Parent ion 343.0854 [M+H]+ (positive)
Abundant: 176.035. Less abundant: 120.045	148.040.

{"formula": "C18H15ClN2O3", "fragments": "176.035 C9H6NO3+; 148.040 C8H6NO2+; 120.045 C7H6NO+", "groups": "amide; benzene ring; aryl chloride", "smiles": "Cn1c(=O)oc2c(C(=O)N3CCc4c(Cl)cccc4C3)cccc21", "instrument": "Bruker timsTOF Pro 2", "collision_energy": "40 eV", "ccs": "179.8"}
